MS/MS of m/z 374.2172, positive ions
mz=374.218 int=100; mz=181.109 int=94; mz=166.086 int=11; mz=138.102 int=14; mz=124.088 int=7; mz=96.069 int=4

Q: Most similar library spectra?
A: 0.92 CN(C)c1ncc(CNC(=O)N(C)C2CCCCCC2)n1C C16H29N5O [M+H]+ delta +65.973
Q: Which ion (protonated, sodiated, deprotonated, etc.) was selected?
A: [M+H]+
Q: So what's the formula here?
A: C17H26F3N5O
Q: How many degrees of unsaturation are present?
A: 6
Q: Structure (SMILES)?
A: CN(C)c1ncc(CNC(=O)N2CCC(C(F)(F)F)C3(CCC3)C2)n1C
Q: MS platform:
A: Bruker timsTOF Pro 2
Q: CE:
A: stepped 20/40/60 eV
Q: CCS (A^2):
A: 189.3
